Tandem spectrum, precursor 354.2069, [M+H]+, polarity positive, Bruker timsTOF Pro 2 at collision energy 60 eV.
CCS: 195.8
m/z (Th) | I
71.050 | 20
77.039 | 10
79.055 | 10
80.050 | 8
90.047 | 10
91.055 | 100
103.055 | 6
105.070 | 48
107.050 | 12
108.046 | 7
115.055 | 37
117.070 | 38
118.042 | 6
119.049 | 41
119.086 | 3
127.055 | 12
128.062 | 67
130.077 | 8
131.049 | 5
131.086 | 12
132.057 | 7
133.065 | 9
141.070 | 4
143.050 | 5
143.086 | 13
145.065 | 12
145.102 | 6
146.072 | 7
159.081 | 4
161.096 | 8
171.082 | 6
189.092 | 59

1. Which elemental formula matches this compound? C22H27NO3
2. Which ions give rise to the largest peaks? 189.092 C12H13O2+; 128.062 C10H8+; 119.049 C8H7O+; 117.070 C9H9+; 115.055 C9H7+; 105.070 C8H9+; 91.055 C7H7+; 71.050 C4H7O+
3. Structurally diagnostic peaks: 91.055 = benzyl/tropylium
4. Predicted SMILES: CC(C)(C)c1ccc(O)c(NC(=O)c2cccc(C3CCCOC3)c2)c1
5. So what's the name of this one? N-(5-tert-butyl-2-hydroxyphenyl)-3-(oxan-3-yl)benzamide
